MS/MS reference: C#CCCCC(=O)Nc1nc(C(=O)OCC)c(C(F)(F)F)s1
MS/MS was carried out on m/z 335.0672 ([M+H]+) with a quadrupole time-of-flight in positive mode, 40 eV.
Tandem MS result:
{261.032, 3.2} [C10H8F3N2OS+] {247.016, 3.4} [C9H6F3N2OS+] {235.015, 2.5} [C8H6F3N2OS+] {194.984, 100.0} [C5H2F3N2OS+] {166.990, 23.7} [C4H2F3N2S+]
